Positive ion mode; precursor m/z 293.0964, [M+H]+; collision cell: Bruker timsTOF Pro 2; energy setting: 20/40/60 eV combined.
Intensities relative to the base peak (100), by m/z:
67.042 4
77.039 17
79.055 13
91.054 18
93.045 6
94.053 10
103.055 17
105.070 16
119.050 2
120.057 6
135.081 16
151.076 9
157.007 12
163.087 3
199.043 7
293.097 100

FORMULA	C14H16N2O3S
SMILES	CCc1cc(S(=O)(=O)Nc2ccncc2)ccc1OC
